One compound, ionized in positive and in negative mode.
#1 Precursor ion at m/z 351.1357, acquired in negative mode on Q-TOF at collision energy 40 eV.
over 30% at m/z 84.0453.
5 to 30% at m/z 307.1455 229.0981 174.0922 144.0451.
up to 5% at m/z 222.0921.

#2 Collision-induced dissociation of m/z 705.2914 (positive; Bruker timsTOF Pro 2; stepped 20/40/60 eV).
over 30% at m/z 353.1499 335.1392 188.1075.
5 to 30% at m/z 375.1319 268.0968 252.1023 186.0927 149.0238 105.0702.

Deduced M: 352.1430 from 351.1357 as [M-H]-, 352.1421 from 705.2914 as [2M+H]+.
What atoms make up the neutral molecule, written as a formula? C20H20N2O4
Can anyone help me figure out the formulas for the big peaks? from the [M-H]- precursor, 307.1455 C19H19N2O2-, 229.0981 C13H13N2O2-, 174.0922 C11H12NO-, 144.0451 C9H6NO-, 84.0453 C4H6NO-
Q: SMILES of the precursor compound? O=C(O)c1cccc(C(=O)NCc2cccc(CN3CCCC3=O)c2)c1
